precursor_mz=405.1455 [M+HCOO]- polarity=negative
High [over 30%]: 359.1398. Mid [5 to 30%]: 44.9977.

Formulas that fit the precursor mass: C22H20N2O3 (-0.3 ppm), C14H24N4O5S (+1.5 ppm), C12H26F2N4O2S2 (+2.1 ppm), C16H31Cl2FOS (+4.5 ppm); 42 CHNOPSFCl formulas within 5 ppm
What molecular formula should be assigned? C22H20N2O3
Major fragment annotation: 359.1398 C22H19N2O3-
Key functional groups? amide, benzene ring
Connectivity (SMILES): CCOc1ccccc1C(=O)Nc1cccc(NC(=O)c2ccccc2)c1
Instrument: Orbitrap ID-X
Energy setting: 20% (normalized)
